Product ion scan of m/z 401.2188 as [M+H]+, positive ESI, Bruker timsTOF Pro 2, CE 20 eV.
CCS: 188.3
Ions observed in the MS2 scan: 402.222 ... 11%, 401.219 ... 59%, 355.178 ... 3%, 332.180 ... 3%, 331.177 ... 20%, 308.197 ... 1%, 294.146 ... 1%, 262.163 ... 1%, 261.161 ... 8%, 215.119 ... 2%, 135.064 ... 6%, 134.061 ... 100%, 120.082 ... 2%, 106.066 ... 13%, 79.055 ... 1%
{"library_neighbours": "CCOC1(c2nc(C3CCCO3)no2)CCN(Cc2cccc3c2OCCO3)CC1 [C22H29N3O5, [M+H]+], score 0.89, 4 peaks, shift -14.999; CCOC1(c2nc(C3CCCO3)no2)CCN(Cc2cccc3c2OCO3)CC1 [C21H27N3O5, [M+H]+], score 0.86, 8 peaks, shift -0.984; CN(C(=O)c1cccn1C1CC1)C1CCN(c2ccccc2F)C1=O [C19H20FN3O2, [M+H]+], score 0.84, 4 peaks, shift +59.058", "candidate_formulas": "C21H28N4O4 (+1.2 ppm), C24H27F3N2 (-2.8 ppm), C17H36O8S (-3.9 ppm), C19H25FN8O (-5.0 ppm), C18H29F5N2O2 (-8.5 ppm); 79 CHNOPSFCl formulas within 10 ppm", "formula": "C21H28N4O4", "precursor_ion": "C21H29N4O4+", "fragments": "331.177 C17H23N4O3+; 134.061 C8H8NO+; 106.066 C7H8N+", "smiles": "CCOC1(c2nc(C3CCCO3)no2)CCN(C(=O)c2cccn2C2CC2)CC1"}
